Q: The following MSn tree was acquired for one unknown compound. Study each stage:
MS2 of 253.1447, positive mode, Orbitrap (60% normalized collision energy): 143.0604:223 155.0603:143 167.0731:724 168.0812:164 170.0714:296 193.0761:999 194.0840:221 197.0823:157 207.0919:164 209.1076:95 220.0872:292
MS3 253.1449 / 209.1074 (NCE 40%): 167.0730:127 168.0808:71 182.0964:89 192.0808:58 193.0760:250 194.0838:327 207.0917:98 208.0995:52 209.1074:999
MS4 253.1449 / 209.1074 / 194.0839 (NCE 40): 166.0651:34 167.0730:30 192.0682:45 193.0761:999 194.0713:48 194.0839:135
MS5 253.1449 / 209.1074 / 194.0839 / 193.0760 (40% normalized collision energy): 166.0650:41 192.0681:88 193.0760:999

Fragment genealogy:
C15H17N4+, minus CH4N2 gives C14H13N2+, minus CH3 gives C13H10N2+, minus H gives C13H9N2+
Question: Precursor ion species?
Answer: [M+H]+
Question: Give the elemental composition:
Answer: C15H16N4
Question: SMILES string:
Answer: CC1CCN(c2cccc(-n3cccn3)c2C#N)C1
